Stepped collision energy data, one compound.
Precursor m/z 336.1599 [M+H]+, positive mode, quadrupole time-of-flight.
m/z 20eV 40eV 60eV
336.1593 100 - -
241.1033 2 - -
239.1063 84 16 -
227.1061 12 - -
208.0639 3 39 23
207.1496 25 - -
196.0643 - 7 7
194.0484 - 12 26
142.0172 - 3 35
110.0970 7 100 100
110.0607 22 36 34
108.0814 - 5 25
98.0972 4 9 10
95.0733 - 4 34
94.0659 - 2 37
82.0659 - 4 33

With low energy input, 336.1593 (C16H23ClN5O+) is the prominent product ion; with high energy input, 110.0970 (C7H12N+) is.
Q: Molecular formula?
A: C16H22ClN5O
Q: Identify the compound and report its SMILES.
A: c1nc(NCC2CCN(Cc3nc(C)c(C)o3)CC2)ncc1Cl
